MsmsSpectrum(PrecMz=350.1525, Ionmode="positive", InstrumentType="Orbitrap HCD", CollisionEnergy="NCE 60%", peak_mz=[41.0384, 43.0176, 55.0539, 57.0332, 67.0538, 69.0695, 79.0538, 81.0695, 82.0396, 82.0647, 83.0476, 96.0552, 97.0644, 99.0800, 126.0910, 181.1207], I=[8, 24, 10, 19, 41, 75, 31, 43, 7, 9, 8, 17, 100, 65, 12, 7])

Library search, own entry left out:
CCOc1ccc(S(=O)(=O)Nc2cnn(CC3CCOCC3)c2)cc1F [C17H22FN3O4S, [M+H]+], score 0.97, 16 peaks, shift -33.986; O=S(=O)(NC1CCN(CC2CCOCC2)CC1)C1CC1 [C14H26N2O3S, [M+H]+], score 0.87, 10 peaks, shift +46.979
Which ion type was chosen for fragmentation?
[M+H]+
Formula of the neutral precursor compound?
C17H23N3O3S
Which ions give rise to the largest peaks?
99.0800 C6H11O+, 97.0644 C6H9O+, 81.0695 C6H9+, 79.0538 C6H7+, 69.0695 C5H9+, 67.0538 C5H7+, 57.0332 C3H5O+, 43.0176 C2H3O+
Annotation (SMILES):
Cc1ccc(C)c(S(=O)(=O)Nc2cnn(CC3CCOCC3)c2)c1
